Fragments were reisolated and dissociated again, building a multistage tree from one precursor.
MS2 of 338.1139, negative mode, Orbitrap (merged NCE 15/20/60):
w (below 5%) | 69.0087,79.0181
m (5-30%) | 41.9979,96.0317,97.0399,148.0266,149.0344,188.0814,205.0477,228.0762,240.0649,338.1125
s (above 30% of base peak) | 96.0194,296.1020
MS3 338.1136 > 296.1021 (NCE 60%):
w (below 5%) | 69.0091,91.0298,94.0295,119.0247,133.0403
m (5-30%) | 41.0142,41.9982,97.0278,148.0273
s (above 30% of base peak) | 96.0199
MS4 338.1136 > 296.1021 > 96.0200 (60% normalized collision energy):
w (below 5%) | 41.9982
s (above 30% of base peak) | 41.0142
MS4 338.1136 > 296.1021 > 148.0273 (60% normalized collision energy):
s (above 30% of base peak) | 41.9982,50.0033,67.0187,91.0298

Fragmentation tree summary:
C18H16N3O4- -(C2H2O)-> C16H14N3O3- -(C9H10NO)-> C7H4N2O2-
Q: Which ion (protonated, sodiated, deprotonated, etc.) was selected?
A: [M-H]-
Q: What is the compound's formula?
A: C18H17N3O4
Q: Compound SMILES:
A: Cc1cc(NC(=O)C(Cc2ccccc2)NC(=O)c2ccco2)no1
